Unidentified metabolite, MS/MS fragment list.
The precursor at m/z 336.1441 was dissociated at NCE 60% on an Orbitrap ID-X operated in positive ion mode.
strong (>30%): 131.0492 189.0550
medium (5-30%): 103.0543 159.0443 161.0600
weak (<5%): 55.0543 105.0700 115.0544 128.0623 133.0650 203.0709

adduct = [M+NH4]+
formula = C17H18O6
rdbe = 9
np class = Shikimates and Phenylpropanoids / Coumarins / Simple coumarins
name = Hainanmurpanin
smiles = COc1ccc2ccc(=O)oc2c1C(OC(C)=O)C(=O)C(C)C
